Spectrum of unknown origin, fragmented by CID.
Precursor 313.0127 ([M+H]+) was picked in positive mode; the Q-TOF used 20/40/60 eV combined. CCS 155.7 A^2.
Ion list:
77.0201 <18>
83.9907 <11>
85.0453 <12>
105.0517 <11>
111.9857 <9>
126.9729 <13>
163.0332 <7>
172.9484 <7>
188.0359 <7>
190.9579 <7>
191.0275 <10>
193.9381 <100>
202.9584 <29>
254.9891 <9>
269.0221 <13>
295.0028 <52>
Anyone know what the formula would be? C9H10F2N2O4S2. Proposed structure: O=C(O)c1ncsc1S(=O)(=O)NCCC1CC1(F)F.
